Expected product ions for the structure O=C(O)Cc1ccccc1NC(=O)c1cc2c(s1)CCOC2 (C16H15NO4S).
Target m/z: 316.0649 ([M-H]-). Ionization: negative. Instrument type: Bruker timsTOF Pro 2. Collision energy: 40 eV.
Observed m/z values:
109.012; 1000 | 139.023; 718
CCS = 178.3
